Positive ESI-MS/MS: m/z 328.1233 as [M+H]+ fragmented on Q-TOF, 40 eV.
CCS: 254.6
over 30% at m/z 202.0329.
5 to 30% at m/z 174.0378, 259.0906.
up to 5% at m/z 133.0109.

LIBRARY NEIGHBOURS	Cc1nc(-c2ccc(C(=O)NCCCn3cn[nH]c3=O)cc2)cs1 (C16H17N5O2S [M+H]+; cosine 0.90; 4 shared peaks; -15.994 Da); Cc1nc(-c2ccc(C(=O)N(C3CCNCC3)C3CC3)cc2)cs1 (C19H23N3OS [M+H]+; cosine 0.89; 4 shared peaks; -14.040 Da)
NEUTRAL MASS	327.1154
FORMULA	C16H17N5OS
GROUPS	amide, benzene ring, thiazole
SMILES	Cc1nc(-c2ccc(C(=O)NCCCn3cncn3)cc2)cs1
